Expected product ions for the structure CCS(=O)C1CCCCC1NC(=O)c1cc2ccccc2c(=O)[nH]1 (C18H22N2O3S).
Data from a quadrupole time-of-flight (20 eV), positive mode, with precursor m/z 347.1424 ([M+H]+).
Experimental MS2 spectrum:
81.0699 [5] C6H9+, 98.0967 [2] C6H12N+, 144.0445 [3] C9H6NO+, 159.0842 [6] C8H15OS+, 172.0398 [24] C10H6NO2+, 189.0663 [9] C10H9N2O2+, 252.1022 [7] C16H14NO2+, 269.1290 [58] C16H17N2O2+, 319.1115 [9] C16H19N2O3S+, 329.1318 [3] C18H21N2O2S+, 347.1428 [100] C18H23N2O3S+
Ion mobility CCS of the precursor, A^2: 181.4
